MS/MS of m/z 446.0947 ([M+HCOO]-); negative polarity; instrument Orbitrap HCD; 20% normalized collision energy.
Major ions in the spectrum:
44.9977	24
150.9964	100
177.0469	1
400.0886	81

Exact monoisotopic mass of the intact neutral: 401.0965. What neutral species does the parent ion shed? CH2O2 (formic acid from the adduct) to 400.0886. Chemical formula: C20H20ClN3O2S. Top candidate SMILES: O=C(NCCn1cnc2ccsc2c1=O)C1(c2ccc(Cl)cc2)CCCC1.
